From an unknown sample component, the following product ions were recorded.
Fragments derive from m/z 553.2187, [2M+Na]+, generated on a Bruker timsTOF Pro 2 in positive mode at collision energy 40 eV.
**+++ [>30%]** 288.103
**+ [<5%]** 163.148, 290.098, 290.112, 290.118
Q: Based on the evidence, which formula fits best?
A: C14H19NO2S
Q: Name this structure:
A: 1-[1-(thiophen-2-yl)cyclohexanecarbonyl]azetidin-3-ol
Q: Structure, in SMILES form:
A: O=C(N1CC(O)C1)C1(c2cccs2)CCCCC1
